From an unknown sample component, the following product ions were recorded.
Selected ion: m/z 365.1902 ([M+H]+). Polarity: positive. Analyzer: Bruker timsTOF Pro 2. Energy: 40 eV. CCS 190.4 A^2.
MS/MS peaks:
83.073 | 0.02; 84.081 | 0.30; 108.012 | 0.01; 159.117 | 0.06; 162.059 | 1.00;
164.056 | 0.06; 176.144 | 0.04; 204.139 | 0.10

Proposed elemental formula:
C19H28N2O3S
Tentative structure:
Cc1cc(C)cc(C2CCN(C(=O)C3CCCCN3S(C)(=O)=O)C2)c1
